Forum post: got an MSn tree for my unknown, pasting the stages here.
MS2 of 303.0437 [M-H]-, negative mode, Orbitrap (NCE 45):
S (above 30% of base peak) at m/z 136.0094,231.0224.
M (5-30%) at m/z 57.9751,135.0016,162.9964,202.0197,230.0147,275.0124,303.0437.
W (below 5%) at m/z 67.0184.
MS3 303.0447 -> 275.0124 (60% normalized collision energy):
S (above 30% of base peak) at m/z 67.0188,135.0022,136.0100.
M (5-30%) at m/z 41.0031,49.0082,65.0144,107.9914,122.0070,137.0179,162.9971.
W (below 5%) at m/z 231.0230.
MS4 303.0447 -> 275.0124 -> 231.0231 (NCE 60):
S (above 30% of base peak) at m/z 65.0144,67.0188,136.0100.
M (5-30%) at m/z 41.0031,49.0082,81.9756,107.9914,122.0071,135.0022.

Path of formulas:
C14H11N2O4S- -(C2H4)-> C12H7N2O4S- -(CO2)-> C11H7N2O2S-
{"formula": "C14H12N2O4S", "smiles": "c1(NC(=O)c2ccco2)sc(C(=O)OCC)c(C)c1C#N"}
